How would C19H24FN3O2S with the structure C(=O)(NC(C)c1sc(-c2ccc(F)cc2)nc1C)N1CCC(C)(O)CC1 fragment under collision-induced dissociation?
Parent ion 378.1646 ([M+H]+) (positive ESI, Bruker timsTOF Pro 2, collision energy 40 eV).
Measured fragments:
194.0444 9 (C10H9FNS+)
220.0588 19 (C12H11FNS+)
263.0655 100 (C13H12FN2OS+)
